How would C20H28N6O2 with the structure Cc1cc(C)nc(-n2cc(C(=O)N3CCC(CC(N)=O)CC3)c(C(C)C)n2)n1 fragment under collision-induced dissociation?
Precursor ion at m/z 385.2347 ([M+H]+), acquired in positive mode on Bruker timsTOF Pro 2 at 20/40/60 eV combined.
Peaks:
107.0608[54]  172.0987[27]  175.0999[37]  215.1300[142]  225.1142[22]  243.1252[999]  385.2361[335]
Ion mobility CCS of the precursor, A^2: 199.4
